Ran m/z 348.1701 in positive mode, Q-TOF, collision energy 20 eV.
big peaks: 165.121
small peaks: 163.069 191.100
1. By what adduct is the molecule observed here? [M+H]+
2. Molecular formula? C16H21F4N3O
3. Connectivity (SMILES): CC(NC(=O)N1CCCN(CC(F)F)CC1)c1cccc(F)c1F
